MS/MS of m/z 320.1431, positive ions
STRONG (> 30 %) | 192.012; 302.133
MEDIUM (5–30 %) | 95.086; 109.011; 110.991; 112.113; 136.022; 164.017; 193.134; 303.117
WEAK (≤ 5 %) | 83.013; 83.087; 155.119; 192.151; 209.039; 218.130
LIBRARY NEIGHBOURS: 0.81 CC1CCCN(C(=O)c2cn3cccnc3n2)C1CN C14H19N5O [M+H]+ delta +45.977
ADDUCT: [M+H]+
NEUTRAL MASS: 319.1354
CANDIDATE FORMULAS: C16H21N3O2S (+1.2 ppm), C13H19F6NO (-3.9 ppm), C14H26NO3PS (-4.0 ppm); 40 CHNOPSFCl formulas within 10 ppm
FORMULA: C16H21N3O2S
FRAGMENTS: 302.133 C16H20N3OS+; 192.012 C9H6NO2S+; 112.113 C7H14N+
NEUTRAL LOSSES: H2O (water) to 302.133
NAME: 1-[2-(aminomethyl)-3-methylpiperidin-1-yl]-2-[2-(thiophen-2-yl)-1,3-oxazol-4-yl]ethan-1-one
SMILES: c1(-c2cccs2)nc(CC(=O)N2CCCC(C)C2CN)co1
INSTRUMENT: Bruker timsTOF Pro 2
COLLISION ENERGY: 40 eV
CCS: 175.2
